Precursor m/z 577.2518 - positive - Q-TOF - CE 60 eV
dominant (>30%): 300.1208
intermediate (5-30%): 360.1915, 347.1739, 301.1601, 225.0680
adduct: [2M+Na]+
neutral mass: 277.1314
formula: C15H19NO4
fragments: 300.1208 C15H19NNaO4+
